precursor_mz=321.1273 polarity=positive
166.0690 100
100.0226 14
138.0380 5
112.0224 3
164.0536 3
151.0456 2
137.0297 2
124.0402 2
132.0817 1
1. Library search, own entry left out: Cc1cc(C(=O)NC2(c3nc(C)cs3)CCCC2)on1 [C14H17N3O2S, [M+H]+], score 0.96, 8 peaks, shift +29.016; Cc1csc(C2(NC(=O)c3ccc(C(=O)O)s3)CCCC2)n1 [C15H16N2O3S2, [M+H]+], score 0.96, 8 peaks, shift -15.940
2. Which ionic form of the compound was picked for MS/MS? [M+H]+
3. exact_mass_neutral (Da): 320.1195
4. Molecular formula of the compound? C16H20N2O3S
5. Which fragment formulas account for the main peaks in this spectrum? 166.0690 C9H12NS+; 164.0536 C9H10NS+; 138.0380 C7H8NS+; 112.0224 C5H6NS+; 100.0226 C4H6NS+
6. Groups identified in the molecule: amide; methoxy; furan; thiazole
7. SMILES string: COCc1ccc(C(=O)NC2(c3nc(C)cs3)CCCC2)o1
8. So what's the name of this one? 5-(methoxymethyl)-N-[1-(4-methyl-1,3-thiazol-2-yl)cyclopentyl]furan-2-carboxamide
9. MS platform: Bruker timsTOF Pro 2
10. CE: 40 eV
11. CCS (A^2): 176.0
